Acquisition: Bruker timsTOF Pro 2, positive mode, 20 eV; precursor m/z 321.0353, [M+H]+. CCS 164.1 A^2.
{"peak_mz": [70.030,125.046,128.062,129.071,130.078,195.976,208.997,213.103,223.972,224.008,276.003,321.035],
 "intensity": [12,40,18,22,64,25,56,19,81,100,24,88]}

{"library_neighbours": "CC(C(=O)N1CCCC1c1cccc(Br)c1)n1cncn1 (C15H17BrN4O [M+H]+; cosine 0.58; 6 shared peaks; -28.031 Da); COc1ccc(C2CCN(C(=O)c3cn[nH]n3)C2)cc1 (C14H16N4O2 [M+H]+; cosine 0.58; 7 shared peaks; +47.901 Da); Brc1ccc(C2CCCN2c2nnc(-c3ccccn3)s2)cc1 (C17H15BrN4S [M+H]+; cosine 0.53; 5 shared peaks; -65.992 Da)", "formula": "C13H13BrN4O", "fragments": "224.008 C10H11BrN+, 223.972 C9H7BrNO+, 208.997 C10H10Br+, 195.976 C8H7BrN+, 130.078 C10H10+, 129.071 C10H9+, 128.062 C10H8+, 125.046 C4H5N4O+", "groups": "amide, benzene ring, pyrrolidine, aryl bromide", "smiles": "O=C(c1c[nH]nn1)N1CCCC1c1cccc(Br)c1"}
